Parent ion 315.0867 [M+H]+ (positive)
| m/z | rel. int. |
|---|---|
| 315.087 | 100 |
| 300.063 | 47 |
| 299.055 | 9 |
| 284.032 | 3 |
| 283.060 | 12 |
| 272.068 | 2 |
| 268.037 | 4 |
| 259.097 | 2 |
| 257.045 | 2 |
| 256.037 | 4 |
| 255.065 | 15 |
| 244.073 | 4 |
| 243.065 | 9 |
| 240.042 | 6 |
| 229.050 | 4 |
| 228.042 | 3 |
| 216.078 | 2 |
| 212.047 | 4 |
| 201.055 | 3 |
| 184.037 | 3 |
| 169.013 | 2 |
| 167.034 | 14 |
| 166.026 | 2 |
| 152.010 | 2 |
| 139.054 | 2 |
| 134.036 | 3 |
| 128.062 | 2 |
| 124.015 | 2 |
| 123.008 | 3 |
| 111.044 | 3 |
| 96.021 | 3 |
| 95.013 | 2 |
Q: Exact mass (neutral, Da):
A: 314.0790
Q: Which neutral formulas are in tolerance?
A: C8H16F2N6OS2 (-0.3 ppm), C10H14N6O4S (-1.0 ppm), C17H14O6 (+1.2 ppm), C10H20ClFN4S2 (-2.5 ppm), C11H15FN6S2 (+3.4 ppm); 31 CHNOPSFCl formulas within 5 ppm
Q: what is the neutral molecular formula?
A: C17H14O6
Q: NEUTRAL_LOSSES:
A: CH3 (a methyl radical) to 300.063, CH4O (methanol) to 283.060
Q: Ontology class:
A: Phenylpropanoids and polyketides > Isoflavonoids > O-methylated isoflavonoids
Q: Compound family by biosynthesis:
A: Shikimates and Phenylpropanoids; Isoflavonoids
Q: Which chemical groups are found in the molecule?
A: phenol, methoxy, benzene ring
Q: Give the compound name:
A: Odoratin
Q: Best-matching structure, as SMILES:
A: COc1cc2c(=O)c(-c3ccc(OC)c(O)c3)coc2cc1O
Q: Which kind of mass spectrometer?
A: Orbitrap ID-X, MSn scans merged into one pseudo-MS2
Q: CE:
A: stepped or merged NCE 20/40/45/60
